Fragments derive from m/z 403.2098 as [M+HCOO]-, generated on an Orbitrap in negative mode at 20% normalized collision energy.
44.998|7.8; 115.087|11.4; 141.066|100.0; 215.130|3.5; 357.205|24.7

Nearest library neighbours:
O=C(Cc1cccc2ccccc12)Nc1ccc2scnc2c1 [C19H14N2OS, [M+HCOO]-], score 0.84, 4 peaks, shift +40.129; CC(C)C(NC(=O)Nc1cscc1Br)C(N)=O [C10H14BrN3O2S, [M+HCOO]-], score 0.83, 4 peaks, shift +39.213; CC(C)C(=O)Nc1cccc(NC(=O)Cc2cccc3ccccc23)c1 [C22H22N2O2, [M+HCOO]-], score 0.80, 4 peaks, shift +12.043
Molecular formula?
C18H26N6O2
What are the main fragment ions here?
357.205 C18H25N6O2-; 215.130 C12H15N4-; 141.066 C6H9N2O2-; 115.087 C5H11N2O-
Suggested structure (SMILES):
O=C(N)C(CCC)NC(=O)Nc1cnn(-c2cc(C)ccn2)c1CCC
